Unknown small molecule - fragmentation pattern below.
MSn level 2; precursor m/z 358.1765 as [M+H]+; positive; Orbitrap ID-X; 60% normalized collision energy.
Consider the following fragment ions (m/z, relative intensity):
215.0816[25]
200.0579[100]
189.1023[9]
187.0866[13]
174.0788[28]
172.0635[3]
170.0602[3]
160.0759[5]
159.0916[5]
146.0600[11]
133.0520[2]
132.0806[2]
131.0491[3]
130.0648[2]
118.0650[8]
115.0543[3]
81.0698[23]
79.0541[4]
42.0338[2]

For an [M+H]+ ion, the uncharged species has mass 358.1765 - 1.0073 = 357.1692 Da.
Even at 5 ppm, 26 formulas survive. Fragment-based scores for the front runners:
C12H23N9O2S -0.9 ppm, 49%
C19H23N3O4 +1.0 ppm, 100%
C17H25F2N3OS +1.6 ppm, 49%
C16H27ClF3NO2 +2.7 ppm, 50%
C13H24N7O3P +3.9 ppm, 49%
The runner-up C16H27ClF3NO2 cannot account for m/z 174.0788, which C19H23N3O4 explains as C10H10N2O+.
Most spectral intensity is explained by C19H23N3O4; it sits at +1.0 ppm with RDBE 10.
Fragment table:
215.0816 C12H11N2O2+, loss of C7H13NO2
200.0579 C11H8N2O2+, loss of C8H16NO2
189.1023 C11H13N2O+, loss of C8H11NO3
187.0866 C11H11N2O+, loss of C8H13NO3
174.0788 C10H10N2O+, loss of C9H14NO3
170.0602 C11H8NO+, loss of C8H16N2O3
159.0916 C10H11N2+, loss of C9H13NO4
81.0698 C6H9+, loss of C13H15N3O4
79.0541 C6H7+, loss of C13H17N3O4
Note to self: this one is c1(-c2nn(C)cc2C(=O)NC2CCC(C(=O)O)CC2)ccccc1OC, C19H23N3O4.
